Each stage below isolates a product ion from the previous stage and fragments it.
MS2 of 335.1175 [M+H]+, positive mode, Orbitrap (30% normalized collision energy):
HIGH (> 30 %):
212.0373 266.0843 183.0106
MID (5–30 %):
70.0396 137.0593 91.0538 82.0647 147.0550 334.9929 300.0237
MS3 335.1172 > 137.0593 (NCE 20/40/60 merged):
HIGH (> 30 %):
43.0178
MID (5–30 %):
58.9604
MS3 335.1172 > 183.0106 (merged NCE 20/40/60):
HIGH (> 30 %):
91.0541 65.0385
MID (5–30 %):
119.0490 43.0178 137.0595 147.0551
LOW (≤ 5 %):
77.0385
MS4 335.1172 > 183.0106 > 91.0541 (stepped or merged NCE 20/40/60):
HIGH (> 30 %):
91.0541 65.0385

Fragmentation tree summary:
C15H19N4O3S+ -(C7H12N4)-> C8H7O3S+ -(CO3S)-> C7H7+
What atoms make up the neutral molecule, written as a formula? C15H18N4O3S. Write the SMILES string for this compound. CC(=O)c1cccc(S(=O)(=O)N2CCC(n3nccn3)CC2)c1.
